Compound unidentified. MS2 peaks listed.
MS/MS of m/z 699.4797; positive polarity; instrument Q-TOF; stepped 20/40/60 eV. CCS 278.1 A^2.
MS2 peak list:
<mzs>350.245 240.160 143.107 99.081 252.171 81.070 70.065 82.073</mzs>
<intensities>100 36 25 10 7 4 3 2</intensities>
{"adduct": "[2M+H]+", "formula": "C19H31N3O3", "smiles": "Cc1nn(C)c(C)c1C1CCCN1C(=O)C(C)OCC1CCCCO1"}
